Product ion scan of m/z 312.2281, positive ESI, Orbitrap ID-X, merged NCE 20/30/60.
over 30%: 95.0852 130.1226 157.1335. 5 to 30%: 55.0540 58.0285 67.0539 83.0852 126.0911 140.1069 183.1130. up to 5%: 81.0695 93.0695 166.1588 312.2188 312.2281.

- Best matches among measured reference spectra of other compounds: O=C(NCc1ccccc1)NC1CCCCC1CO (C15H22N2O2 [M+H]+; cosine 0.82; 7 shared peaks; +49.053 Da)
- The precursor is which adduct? [M+H]+
- Possible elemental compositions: C16H29N3O3 (-0.2 ppm), C14H31F2N3S (+0.5 ppm), C10H30N7O2P (+3.1 ppm), C9H26FN9O2 (+4.7 ppm); 7 CHNOPSFCl formulas within 5 ppm
- Which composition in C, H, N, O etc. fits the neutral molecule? C16H29N3O3
- Peak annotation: 157.1335 C8H17N2O+, 140.1069 C8H14NO+, 130.1226 C7H16NO+, 95.0852 C7H11+, 58.0285 C2H4NO+
- Structure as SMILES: CNC(=O)C1CCC(NC(=O)NC2CCCCC2CO)CC1
